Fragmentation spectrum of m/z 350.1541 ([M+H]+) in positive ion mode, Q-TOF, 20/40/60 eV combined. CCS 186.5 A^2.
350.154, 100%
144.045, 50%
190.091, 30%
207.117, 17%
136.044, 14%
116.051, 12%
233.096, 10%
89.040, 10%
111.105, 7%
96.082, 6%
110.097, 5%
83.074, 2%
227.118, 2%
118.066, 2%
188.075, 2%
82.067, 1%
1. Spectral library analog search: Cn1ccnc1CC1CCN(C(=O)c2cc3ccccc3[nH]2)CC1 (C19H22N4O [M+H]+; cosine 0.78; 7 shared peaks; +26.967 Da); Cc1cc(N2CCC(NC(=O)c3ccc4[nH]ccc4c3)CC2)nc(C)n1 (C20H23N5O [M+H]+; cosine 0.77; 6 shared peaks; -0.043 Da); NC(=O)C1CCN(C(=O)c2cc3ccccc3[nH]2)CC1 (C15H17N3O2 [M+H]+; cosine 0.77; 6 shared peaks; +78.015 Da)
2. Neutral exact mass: 349.1460
3. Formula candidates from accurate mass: C14H24FN3O4S (-1.0 ppm), C11H22F3N3O6 (+2.2 ppm), C17H23N3O3S (+2.3 ppm), C13H27Cl2F2N3O (-8.9 ppm); 60 CHNOPSFCl formulas within 10 ppm
4. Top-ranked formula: C17H23N3O3S
5. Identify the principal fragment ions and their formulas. 190.091 C8H16NO2S+, 144.045 C9H6NO+, 136.044 C4H10NO2S+
6. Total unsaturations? 8
7. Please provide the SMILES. CS(=O)(=O)CCN1CCC(NC(=O)c2cc3ccccc3[nH]2)CC1
8. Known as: N-[1-(2-methanesulfonylethyl)piperidin-4-yl]-1H-indole-2-carboxamide
